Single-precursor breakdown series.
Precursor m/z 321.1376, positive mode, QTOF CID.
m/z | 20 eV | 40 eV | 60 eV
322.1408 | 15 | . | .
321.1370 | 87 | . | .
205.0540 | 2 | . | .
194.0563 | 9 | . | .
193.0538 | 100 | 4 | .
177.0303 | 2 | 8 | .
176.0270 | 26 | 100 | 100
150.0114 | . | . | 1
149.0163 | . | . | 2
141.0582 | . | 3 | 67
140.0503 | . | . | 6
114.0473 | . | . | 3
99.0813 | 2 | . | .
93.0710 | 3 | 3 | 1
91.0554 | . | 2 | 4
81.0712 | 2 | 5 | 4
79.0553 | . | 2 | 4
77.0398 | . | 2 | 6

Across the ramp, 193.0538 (C10H10ClN2+) is the base peak at the low end and 176.0270 (C10H7ClN+) at the high end.
In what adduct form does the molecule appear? [M+H]+. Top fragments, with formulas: 193.0538 C10H10ClN2+, 176.0270 C10H7ClN+, 141.0582 C10H7N+. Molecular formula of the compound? C17H21ClN2O2. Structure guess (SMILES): OCCC1(NCc2cc(Cl)cc3cccnc23)CCOCC1.
